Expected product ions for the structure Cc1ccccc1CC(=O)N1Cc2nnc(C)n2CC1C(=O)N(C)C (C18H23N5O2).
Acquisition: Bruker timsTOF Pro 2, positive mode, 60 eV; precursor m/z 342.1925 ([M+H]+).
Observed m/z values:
[
[144.082,29] C10H10N+
[137.083,311] C6H9N4+
[110.072,101] C5H8N3+
[105.071,999] C8H9+
[103.055,122] C8H7+
[96.056,334] C4H6N3+
[84.056,46] C3H6N3+
[79.055,93] C6H7+
[77.039,91] C6H5+
[72.045,51] C3H6NO+
]
Collision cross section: 176.8
